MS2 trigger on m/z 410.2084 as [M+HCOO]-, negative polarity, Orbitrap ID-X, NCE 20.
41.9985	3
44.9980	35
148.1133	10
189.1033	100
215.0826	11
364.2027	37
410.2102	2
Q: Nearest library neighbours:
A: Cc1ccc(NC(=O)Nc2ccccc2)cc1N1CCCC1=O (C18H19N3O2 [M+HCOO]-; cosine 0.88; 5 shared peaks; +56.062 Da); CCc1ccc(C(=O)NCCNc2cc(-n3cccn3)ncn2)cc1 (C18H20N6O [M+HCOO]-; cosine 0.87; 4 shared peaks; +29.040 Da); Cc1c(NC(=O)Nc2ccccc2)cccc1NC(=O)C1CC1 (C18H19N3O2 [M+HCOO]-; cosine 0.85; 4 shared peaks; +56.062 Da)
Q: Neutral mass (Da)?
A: 365.2103
Q: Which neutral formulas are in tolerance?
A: C22H27N3O2 (-0.4 ppm), C14H29ClFN7O (-1.1 ppm), C17H28ClN7 (+2.0 ppm), C15H27N9S (-2.2 ppm), C19H28FN3O3 (-3.5 ppm); 16 CHNOPSFCl formulas within 5 ppm
Q: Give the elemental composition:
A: C22H27N3O2
Q: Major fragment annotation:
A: 364.2027 C22H26N3O2-, 215.0826 C12H11N2O2-, 189.1033 C11H13N2O-, 148.1133 C10H14N-
Q: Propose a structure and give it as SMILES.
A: CC(C)(C)c1ccc(NC(=O)NCC2CC(=O)N(c3ccccc3)C2)cc1
